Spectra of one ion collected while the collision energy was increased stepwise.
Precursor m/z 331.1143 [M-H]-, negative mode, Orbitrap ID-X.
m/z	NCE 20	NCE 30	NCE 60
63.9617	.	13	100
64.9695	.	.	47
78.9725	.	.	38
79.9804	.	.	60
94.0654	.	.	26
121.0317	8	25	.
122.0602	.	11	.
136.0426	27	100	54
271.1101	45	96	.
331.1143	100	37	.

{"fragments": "271.1101 C12H19N2O3S-; 136.0426 C4H10NO2S-; 122.0602 C7H8NO-; 121.0317 C4H9O2S-", "formula": "C14H24N2O3S2", "smiles": "CC(C)CS(=O)(=O)NCC(c1ccoc1)N1CCSCC1"}
